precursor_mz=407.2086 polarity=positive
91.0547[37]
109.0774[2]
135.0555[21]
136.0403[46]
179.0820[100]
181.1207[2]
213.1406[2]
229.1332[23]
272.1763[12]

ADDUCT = [M+H]+
FORMULA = C23H26N4O3
PRECURSOR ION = C23H27N4O3+
FRAGMENTS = 179.0820 C9H11N2O2+; 136.0403 C7H6NO2+; 91.0547 C7H7+
SMILES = C(c1ccccc1)n1nc(C)c(C2COCCN2C(=O)c2c[nH]c(C)cc2=O)c1C
INSTRUMENT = Bruker timsTOF Pro 2
COLLISION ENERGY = 40 eV
CCS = 185.6
